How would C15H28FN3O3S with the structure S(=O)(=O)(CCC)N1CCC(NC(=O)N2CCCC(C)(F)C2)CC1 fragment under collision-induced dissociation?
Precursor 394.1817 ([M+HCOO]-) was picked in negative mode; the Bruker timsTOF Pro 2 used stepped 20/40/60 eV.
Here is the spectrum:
mz,intensity
348.1757,100
328.1707,43
231.0817,21
394.1813,5
107.0165,3
Ion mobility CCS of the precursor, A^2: 191.3
